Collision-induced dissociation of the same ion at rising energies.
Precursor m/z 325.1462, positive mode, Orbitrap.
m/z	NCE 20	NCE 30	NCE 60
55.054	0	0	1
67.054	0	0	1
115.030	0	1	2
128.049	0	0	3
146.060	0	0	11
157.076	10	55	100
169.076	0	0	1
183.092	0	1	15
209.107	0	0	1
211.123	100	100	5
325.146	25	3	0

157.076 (C10H9N2+) becomes the base peak at high energy, while 211.123 (C14H15N2+) holds that role at low energy.
Question: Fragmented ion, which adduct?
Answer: [M+H]+
Question: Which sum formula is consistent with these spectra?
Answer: C18H17FN4O
Question: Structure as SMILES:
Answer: Fc1cnc(OC2CCN(c3ccc4ccccc4n3)CC2)nc1
